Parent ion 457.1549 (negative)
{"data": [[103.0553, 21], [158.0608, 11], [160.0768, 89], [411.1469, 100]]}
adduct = [M+HCOO]-
candidate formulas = C13H28N6O5S2 (+1.1 ppm), C23H25ClN2O3 (+3.2 ppm), C27H25O2P (-6.1 ppm), C21H24ClF3N2O (+9.2 ppm); 159 CHNOPSFCl formulas within 10 ppm
formula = C23H25ClN2O3
fragments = 411.1469 C23H24ClN2O3-; 160.0768 C10H10NO-; 158.0608 C10H8NO-; 103.0553 C8H7-
smiles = CN1CC(C(=O)NCC2(c3cccc(Cl)c3)CCOCC2)c2ccccc2C1=O
name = N-{[4-(3-chlorophenyl)oxan-4-yl]methyl}-2-methyl-1-oxo-1,2,3,4-tetrahydroisoquinoline-4-carboxamide
instrument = Bruker timsTOF Pro 2
collision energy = 20/40/60 eV combined
ccs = 205.6
